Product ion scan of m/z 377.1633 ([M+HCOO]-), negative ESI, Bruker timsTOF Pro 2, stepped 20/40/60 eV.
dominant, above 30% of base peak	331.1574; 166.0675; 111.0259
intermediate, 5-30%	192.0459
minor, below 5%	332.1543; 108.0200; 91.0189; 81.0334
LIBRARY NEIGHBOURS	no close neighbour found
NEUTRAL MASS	332.1649
FORMULA	C17H21FN4O2
FRAGMENTS	331.1574 C17H20FN4O2-, 166.0675 C9H9FNO-, 111.0259 C6H4FO-
RDBE	9
SMILES	CC(C)(C)n1cc(NC(=O)NC2CCOc3ccc(F)cc32)cn1
